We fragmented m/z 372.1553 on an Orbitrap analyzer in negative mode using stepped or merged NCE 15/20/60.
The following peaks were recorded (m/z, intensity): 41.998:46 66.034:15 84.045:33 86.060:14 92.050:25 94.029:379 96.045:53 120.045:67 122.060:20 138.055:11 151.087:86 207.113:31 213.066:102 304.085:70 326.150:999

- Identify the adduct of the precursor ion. [M+HCOO]-
- MolecularFormula: C18H21N3O3
- Best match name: 1-[2-(MORPHOLIN-4-YL)ETHYL]-6-OXO-N-PHENYL-1,6-DIHYDROPYRIDINE-3-CARBOXAMIDE
- Structure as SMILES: c1cccc(NC(=O)c2ccc(=O)n(CCN3CCOCC3)c2)c1
